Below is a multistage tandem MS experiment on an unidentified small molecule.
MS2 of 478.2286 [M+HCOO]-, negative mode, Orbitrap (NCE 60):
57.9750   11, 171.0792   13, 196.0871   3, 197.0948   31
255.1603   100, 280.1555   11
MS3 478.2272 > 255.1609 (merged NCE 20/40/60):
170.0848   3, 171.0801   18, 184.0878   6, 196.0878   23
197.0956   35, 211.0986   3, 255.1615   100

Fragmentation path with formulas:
C26H32N5O2S- -(C11H13NO2S)-> C15H19N4-
{"formula": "C25H31N5S", "name": "3-[4-METHYL-2-(4-METHYLPIPERAZIN-1-YL)QUINOLIN-6-YL]-1-[2-(3-METHYLPHENYL)ETHYL]THIOUREA", "smiles": "c1ccc(C)cc1CCNC(=S)Nc1ccc2nc(N3CCN(C)CC3)cc(C)c2c1"}
